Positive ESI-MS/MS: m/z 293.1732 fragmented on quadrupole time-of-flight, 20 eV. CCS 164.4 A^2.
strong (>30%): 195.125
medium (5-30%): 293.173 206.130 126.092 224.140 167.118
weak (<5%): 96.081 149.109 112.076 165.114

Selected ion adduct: [M+H]+
Neutral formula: C13H20N6O2
Annotation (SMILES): CCc1nc(CN2CCCC(O)(Cn3ccnn3)C2)no1
